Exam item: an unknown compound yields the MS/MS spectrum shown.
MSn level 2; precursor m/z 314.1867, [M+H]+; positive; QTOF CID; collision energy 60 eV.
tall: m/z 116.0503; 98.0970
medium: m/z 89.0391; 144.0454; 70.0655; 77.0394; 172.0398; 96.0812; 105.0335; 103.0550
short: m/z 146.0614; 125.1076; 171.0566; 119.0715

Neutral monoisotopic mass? 313.1790. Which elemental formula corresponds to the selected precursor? C18H24N3O2+. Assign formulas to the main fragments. 172.0398 C10H6NO2+; 146.0614 C9H8NO+; 144.0454 C9H6NO+; 116.0503 C8H6N+; 98.0970 C6H12N+; 96.0812 C6H10N+; 77.0394 C6H5+; 70.0655 C4H8N+. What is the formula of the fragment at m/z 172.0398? C10H6NO2+. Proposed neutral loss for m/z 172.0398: C8H18N2. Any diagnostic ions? 77.0394 = phenyl, 70.0655 = pyrrolinium (proline/pyrrolidine immonium). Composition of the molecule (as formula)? C18H23N3O2. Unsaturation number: 9. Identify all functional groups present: amide; tertiary amine; benzene ring; pyrrolidine. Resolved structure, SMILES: CCN1CCC(N(CC)C(=O)c2coc(-c3ccccc3)n2)C1.
